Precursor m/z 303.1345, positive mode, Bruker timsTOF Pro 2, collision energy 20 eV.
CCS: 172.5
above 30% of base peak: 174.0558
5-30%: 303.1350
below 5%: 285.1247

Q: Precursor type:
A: [M+H]+
Q: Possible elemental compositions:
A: C16H18N2O4 (+1.9 ppm), C9H15FN8O3 (+7.0 ppm), C9H23N2O7P (+9.7 ppm); 41 CHNOPSFCl formulas within 10 ppm
Q: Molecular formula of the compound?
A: C16H18N2O4
Q: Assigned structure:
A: c12ccc(C(=O)N3CCCC(C(=O)O)C3)cc1CCC(=O)N2
